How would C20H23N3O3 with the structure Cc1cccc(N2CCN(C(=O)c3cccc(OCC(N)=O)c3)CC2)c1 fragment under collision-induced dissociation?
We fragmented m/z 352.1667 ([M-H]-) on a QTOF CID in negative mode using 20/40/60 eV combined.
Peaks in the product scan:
106.065:14[C7H8N-] 118.029:5[C7H4NO-] 130.065:4[C9H8N-] 132.081:9[C9H10N-] 161.070:3 225.104:4 294.161:97[C18H20N3O-] 295.148:21[C18H19N2O2-] 295.159:5 296.145:3 352.167:100[C20H22N3O3-]
Collision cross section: 187.3
